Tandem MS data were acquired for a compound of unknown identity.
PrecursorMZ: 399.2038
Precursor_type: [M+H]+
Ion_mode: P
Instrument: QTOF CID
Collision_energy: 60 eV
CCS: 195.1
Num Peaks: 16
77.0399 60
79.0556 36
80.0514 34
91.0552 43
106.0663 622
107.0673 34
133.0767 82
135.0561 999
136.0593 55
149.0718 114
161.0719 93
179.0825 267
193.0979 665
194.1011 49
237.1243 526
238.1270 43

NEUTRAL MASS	398.1954
PRECURSOR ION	C21H27N4O4+
FRAGMENTS	193.0979 C10H13N2O2+, 135.0561 C7H7N2O+, 106.0663 C7H8N+
DIAGNOSTIC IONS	91.0552 = benzyl/tropylium; 77.0399 = phenyl
FORMULA	C21H26N4O4
RDBE	11
GROUPS	amide; lactam; methoxy; benzene ring; pyrazole
SMILES	COCCn1nc(C(=O)N2CC(=O)Nc3ccccc3C2)c2c1C(C)OC(C)C2
